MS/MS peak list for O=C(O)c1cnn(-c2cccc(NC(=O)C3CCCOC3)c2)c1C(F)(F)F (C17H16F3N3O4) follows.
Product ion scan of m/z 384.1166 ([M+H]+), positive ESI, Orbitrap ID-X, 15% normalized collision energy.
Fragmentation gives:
254.0533 100
85.0644 56
113.0593 56
272.0641 45
131.0699 14
384.1160 14
67.0539 7
57.0696 3
43.0177 2
